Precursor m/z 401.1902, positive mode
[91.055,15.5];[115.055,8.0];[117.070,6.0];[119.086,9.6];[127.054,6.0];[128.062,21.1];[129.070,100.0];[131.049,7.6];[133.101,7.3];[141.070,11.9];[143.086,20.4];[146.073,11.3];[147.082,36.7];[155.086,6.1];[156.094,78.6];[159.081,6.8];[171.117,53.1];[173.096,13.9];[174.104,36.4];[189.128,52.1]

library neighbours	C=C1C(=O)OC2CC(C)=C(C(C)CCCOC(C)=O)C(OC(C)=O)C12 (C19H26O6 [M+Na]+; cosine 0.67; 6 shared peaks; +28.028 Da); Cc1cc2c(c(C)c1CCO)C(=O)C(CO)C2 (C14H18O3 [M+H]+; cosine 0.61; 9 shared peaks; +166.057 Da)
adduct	[M+H]+
formula	C22H28N2O3S
smiles	CC(C)c1ccc(C(=O)Nc2ccc(N3CCCS3(=O)=O)cc2)c(C(C)C)c1
name	N-[4-(1,1-dioxo-1lambda6,2-thiazolidin-2-yl)phenyl]-2,4-bis(propan-2-yl)benzamide
instrument	Bruker timsTOF Pro 2
collision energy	60 eV
ccs	211.3
